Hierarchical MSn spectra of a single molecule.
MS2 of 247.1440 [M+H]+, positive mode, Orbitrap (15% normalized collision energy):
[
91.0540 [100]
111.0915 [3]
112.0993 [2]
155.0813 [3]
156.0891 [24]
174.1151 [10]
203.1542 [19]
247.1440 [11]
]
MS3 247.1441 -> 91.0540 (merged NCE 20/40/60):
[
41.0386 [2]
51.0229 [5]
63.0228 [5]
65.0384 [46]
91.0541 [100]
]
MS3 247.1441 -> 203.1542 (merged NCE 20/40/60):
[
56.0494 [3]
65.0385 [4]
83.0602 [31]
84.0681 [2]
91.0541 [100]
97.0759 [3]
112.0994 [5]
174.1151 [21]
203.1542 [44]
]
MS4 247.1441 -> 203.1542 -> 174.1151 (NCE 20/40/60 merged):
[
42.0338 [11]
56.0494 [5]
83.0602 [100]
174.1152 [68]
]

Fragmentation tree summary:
C14H19N2O2+ -(C7H12N2O2)-> C7H7+
C14H19N2O2+ -(CO2)-> C13H19N2+ -(C2H5)-> C11H14N2+
1. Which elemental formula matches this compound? C14H18N2O2
2. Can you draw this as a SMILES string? O=C(OCc1ccccc1)N1CCNC2(CC2)C1
